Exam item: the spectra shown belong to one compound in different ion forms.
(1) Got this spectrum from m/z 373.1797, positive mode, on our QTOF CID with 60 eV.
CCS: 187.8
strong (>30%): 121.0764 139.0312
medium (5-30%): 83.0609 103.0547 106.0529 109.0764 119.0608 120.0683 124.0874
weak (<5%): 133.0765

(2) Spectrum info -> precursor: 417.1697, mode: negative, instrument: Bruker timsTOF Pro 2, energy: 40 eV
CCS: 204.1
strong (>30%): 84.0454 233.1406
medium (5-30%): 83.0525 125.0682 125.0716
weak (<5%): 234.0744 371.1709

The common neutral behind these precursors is 372.1724 from 373.1797 as [M+H]+; 372.1715 from 417.1697 as [M+HCOO]-.
Question: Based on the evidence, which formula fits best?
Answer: C20H25ClN4O
Question: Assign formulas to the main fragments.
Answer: from the [M+HCOO]- precursor, 233.1406 C12H17N4O-, 125.0716 C6H9N2O-, 84.0454 C4H6NO-
Question: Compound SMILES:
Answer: Cn1ccnc1C1CN(CCc2ccc(Cl)cc2)CC1NC(=O)C1CC1
Question: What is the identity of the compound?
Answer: N-[(3S,4R)-1-[2-(4-chlorophenyl)ethyl]-4-(1-methyl-1H-imidazol-2-yl)pyrrolidin-3-yl]cyclopropanecarboxamide
